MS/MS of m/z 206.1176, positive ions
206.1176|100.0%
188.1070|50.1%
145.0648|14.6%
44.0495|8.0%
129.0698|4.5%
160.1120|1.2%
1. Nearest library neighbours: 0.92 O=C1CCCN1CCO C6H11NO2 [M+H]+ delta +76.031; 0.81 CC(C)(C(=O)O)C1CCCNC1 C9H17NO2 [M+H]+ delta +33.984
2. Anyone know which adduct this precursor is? [M+H]+
3. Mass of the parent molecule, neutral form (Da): 205.1103
4. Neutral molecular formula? C12H15NO2
5. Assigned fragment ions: 188.1070 C12H14NO+; 145.0648 C10H9O+; 129.0698 C10H9+; 44.0495 C2H6N+
6. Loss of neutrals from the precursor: H2O (water) to 188.1070
7. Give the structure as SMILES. c1cccc(C2CN(C)CC2C(=O)O)c1
8. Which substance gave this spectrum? 1-methyl-4-phenylpyrrolidine-3-carboxylic acid
9. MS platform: Orbitrap ID-X
10. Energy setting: NCE 20
